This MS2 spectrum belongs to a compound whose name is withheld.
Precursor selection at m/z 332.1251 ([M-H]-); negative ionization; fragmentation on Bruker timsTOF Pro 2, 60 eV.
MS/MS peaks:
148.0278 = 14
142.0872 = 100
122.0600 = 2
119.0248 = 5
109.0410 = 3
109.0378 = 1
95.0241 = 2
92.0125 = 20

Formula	C16H19N3O5
Smiles	CC1CC(C(=O)O)CN(C(=O)CCc2nc(-c3ccoc3)no2)C1
